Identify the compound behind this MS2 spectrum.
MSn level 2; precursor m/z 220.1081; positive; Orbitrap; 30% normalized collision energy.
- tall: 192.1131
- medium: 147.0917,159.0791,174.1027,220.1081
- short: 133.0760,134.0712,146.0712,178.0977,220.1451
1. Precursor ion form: [M+H]+
2. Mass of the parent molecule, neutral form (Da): 219.1008
3. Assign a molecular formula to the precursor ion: C11H14N3O2+
4. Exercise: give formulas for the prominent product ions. 192.1131 C10H14N3O+; 174.1027 C10H12N3+; 159.0791 C9H9N3+; 146.0712 C8H8N3+
5. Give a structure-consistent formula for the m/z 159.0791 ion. C9H9N3+
6. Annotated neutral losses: CO (carbon monoxide) to 192.1131; CH2O2 (formic acid (or H2O + CO)) to 174.1027; C3H6O2 (C3H6O2 (methyl acetate or propionic acid)) to 146.0712
7. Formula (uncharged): C11H13N3O2
8. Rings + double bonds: 7
9. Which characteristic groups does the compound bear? carboxylic acid; pyrazole; pyrimidine
10. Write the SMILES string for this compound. Cc1cc(C(=O)O)nc2c(C(C)C)cnn12
